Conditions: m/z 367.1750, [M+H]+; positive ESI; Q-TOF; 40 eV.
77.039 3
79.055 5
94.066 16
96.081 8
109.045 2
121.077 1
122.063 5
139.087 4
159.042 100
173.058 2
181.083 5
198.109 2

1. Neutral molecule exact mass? 366.1667
2. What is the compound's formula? C18H21F3N4O
3. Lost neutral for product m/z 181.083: C7H11FN4O
4. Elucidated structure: CCCC(NC(=O)C1CCc2[nH]nnc2C1)c1cccc(C(F)(F)F)c1
